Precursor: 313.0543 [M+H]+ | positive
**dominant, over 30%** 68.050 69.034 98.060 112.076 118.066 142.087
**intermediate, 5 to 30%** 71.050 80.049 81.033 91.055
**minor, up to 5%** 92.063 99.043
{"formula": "C13H17BrN2O2", "smiles": "O=C(NCCNc1cccc(Br)c1)C1CCOC1", "name": "N-{2-[(3-bromophenyl)amino]ethyl}oxolane-3-carboxamide", "instrument": "Bruker timsTOF Pro 2", "collision_energy": "60 eV", "ccs": "166.3"}
